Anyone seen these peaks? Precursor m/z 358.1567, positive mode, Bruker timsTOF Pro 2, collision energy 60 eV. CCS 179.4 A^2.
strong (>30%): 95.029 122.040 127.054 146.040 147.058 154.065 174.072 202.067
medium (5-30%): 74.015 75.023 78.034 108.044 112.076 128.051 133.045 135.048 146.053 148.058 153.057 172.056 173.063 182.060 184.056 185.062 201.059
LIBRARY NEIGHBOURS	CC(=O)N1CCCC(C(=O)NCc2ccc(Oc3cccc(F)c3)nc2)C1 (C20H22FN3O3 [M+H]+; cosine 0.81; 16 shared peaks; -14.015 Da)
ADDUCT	[M+H]+
FORMULA	C19H20FN3O3
GROUPS	amide, lactam, benzene ring, pyridine, aryl fluoride
SMILES	CN1CCC(C(=O)NCc2ccc(Oc3cccc(F)c3)nc2)CC1=O
